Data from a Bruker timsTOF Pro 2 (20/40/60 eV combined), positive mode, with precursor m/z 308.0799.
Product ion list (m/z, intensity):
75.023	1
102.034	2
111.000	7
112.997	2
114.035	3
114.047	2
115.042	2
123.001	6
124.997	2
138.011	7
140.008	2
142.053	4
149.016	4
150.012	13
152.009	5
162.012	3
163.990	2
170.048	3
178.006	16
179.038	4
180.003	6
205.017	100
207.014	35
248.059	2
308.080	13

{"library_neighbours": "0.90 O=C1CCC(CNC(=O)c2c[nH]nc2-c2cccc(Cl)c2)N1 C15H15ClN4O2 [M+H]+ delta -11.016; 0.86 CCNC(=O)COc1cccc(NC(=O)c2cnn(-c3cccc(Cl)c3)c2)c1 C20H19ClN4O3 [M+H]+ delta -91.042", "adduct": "[M+H]+", "formula": "C14H14ClN3O3", "smiles": "COC(=O)C(C)NC(=O)c1c[nH]nc1-c1ccccc1Cl"}
